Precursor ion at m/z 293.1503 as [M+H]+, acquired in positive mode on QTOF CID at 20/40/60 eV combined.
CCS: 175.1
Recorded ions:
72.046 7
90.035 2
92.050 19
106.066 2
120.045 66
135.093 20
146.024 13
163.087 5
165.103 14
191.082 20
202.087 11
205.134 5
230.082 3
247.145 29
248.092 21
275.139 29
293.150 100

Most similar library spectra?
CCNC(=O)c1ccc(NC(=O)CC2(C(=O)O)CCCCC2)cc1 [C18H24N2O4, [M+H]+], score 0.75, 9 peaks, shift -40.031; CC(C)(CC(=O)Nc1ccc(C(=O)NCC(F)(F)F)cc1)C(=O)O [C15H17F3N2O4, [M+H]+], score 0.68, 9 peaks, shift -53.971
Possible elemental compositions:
C8H20N8O2S (+0.1 ppm), C15H20N2O4 (+2.5 ppm), C13H22F2N2OS (+3.2 ppm), C9H21N6O3P (+6.0 ppm), C15H21ClN4 (-8.4 ppm); 24 CHNOPSFCl formulas within 10 ppm
Based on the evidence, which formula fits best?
C15H20N2O4
Give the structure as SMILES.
CN(C)C(=O)c1ccc(NC(=O)CC(C)(C)C(=O)O)cc1
